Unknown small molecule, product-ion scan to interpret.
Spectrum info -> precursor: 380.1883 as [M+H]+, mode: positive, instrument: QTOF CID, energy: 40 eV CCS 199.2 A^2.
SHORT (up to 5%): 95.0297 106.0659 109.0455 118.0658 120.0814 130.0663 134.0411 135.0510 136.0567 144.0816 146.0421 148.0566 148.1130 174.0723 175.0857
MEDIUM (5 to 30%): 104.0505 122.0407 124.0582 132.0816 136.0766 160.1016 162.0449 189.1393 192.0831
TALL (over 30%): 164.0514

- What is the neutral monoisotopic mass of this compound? 379.1808
- Which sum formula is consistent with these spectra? C21H22FN5O
- Putative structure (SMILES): CCC1CN(c2ccccc2)CCN1C(=O)c1cn(-c2ccc(F)cc2)nn1
